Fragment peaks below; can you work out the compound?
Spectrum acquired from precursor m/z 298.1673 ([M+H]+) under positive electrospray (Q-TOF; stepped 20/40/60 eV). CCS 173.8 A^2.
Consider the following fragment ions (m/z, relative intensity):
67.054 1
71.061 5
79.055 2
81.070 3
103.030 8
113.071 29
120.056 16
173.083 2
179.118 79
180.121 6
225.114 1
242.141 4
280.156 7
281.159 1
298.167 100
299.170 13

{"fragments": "280.156 C16H18N5+, 179.118 C10H15N2O+, 120.056 C6H6N3+, 113.071 C5H9N2O+, 103.030 C6H3N2+", "neutral_losses": "H2O (water) to 280.156", "formula": "C16H19N5O", "rdbe": "10", "smiles": "CCc1nnc(CC2CCC(Nc3ccc(C#N)cn3)C2)o1"}
